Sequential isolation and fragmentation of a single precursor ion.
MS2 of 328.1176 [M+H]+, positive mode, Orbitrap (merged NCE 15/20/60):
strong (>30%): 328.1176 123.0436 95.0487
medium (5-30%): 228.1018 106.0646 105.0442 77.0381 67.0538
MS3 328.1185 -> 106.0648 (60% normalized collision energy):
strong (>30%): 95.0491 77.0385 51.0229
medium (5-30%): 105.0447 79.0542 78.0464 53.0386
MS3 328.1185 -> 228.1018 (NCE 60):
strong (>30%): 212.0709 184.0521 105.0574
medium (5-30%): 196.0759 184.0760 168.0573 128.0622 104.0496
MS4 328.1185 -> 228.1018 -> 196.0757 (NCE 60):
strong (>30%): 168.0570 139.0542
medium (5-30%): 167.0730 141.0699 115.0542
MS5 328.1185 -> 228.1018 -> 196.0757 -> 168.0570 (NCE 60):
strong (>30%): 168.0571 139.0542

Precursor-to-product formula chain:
C18H18NO5+ -(C11H10O5)-> C7H8N+
C18H18NO5+ -(C4H4O3)-> C14H14NO2+ -(CH4O)-> C13H10NO+ -(CH2N)-> C12H8O+
Elemental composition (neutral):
C18H17NO5
How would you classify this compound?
Benzene and substituted derivatives / Diphenylethers
Annotated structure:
COc1ccccc1Oc1ccc(N2CC(C(=O)O)CC2=O)cc1
